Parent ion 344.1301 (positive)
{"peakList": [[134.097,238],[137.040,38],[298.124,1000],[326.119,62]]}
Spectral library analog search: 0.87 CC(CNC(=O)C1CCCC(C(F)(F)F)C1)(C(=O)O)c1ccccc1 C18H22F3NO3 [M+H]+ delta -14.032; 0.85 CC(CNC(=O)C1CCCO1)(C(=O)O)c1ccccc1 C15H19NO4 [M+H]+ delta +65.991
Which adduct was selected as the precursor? [M+H]+
Calc. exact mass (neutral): 343.1220
Formulas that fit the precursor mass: C19H18FNO4 (+2.4 ppm), C14H24F3NOS2 (-6.8 ppm), C9H22FN7O2S2 (-9.4 ppm); 65 CHNOPSFCl formulas within 10 ppm
Give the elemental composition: C19H18FNO4
Major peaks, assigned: 326.119 C19H17FNO3+, 298.124 C18H17FNO2+, 134.097 C9H12N+
SMILES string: CC(CNC(=O)C1Cc2cc(F)ccc2O1)(C(=O)O)c1ccccc1
Which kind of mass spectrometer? Bruker timsTOF Pro 2
CE: 20 eV
Collision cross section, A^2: 178.4
